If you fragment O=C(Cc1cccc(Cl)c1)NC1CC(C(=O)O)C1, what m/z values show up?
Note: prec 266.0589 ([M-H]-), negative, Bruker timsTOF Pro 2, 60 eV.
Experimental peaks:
Ion m/z	71.014	96.044	114.056	115.017	150.995
Relative	15	8	100	5	3
ion	C3H3O2-	C5H6NO-	C5H8NO2-	C8H3O-	C8H4ClO-
CCS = 164.1
